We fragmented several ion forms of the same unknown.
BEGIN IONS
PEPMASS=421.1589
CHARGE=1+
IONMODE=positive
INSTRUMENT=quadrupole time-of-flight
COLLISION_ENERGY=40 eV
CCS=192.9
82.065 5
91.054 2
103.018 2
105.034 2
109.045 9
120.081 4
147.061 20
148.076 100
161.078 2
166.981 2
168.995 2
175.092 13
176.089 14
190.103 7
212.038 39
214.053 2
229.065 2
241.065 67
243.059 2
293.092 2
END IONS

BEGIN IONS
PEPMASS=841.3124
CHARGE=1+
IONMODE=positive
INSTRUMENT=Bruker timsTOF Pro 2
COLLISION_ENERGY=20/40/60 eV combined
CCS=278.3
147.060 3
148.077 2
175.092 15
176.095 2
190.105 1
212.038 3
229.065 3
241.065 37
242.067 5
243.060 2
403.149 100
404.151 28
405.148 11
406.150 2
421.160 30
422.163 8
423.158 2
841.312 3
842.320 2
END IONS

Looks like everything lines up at 420.1516 from 421.1589 as [M+H]+, 420.1526 from 841.3124 as [2M+H]+ neutral.
1. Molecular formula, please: C21H25FN2O4S
2. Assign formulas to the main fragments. from the [2M+H]+ precursor, 403.149 C21H24FN2O3S+; 175.092 C12H12F+
3. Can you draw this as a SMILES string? CN(C)C(=O)c1cccc(S(=O)(=O)N2CCC(O)(Cc3cccc(F)c3)CC2)c1
